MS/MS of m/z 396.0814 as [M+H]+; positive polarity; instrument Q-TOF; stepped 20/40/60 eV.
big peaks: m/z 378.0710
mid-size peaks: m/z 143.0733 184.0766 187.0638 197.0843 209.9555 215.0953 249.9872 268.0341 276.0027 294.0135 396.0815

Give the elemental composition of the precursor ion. C18H23BrNO4+
Formula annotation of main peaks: 378.0710 C18H21BrNO3+; 294.0135 C13H13BrNO2+; 209.9555 C8H5BrNO+
Which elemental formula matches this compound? C18H22BrNO4
RDBE: 8
Moieties: carboxylic acid; amide; benzene ring; aryl bromide
Which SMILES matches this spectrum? C12(CCOCC1)CN(C(=O)CC(C)(C)C(=O)O)c1cc(Br)ccc12
